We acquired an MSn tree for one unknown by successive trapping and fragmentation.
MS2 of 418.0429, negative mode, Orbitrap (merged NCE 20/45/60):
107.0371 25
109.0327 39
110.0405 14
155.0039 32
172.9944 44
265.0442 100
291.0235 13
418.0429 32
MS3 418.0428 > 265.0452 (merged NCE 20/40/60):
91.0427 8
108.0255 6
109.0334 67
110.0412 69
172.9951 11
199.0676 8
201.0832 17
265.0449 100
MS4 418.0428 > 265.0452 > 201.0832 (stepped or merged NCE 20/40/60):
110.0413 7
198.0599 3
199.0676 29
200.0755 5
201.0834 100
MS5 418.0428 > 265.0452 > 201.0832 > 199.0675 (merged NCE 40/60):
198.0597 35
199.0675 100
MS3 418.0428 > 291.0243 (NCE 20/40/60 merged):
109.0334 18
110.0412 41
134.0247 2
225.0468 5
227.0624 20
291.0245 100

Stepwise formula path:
C19H14ClFN3O3S- -(C7H4ClNO)-> C12H10FN2O2S-
C19H14ClFN3O3S- -(C6H6ClN)-> C13H8FN2O3S-
Question: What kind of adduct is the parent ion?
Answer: [M-H]-
Question: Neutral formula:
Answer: C19H15ClFN3O3S
Question: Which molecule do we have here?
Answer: 4-{[(4-chloroanilino)carbonyl]amino}-N-(4-fluorophenyl)benzenesulfonamide
Question: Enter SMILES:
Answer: O=C(Nc1ccc(Cl)cc1)Nc1ccc(S(=O)(=O)Nc2ccc(F)cc2)cc1
